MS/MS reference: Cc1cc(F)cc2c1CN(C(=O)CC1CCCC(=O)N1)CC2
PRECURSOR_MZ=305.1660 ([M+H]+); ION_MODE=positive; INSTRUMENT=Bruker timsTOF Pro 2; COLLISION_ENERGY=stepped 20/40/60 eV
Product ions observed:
strong: 98.060; 166.103; 208.114; 305.167. medium: 137.077; 140.071. weak: 70.066; 109.046; 115.055; 117.070; 131.073; 146.097; 149.077; 174.072; 192.082.
